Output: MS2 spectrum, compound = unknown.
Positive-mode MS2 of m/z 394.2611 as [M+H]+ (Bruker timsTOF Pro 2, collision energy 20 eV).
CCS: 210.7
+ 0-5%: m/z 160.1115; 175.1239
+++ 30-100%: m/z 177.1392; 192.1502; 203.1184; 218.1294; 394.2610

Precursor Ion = C23H32N5O+
Fragments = 218.1294 C12H16N3O+; 203.1184 C12H15N2O+; 192.1502 C11H18N3+; 177.1392 C11H17N2+; 160.1115 C11H14N+
Formula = C23H31N5O
Smiles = CN1CCC(NC(=O)NC2CCN(Cc3ccncc3)CC2)C1c1ccccc1
